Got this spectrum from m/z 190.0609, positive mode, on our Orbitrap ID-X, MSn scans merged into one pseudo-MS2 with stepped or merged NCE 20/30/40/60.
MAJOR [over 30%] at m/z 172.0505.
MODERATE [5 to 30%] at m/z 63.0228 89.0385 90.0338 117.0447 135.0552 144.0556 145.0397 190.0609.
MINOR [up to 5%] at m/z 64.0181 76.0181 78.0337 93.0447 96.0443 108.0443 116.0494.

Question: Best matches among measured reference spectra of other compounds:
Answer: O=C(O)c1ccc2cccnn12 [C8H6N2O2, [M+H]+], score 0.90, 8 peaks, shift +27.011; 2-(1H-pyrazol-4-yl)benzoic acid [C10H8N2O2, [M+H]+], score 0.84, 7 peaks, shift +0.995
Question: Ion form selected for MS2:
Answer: [M+H]+
Question: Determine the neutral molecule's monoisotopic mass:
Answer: 189.0538
Question: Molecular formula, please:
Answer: C9H7N3O2
Question: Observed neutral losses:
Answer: H2O (water) to 172.0505, CH2O2 (formic acid (or H2O + CO)) to 144.0556
Question: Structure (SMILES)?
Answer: O=C(O)c1cccnc1-n1cccn1
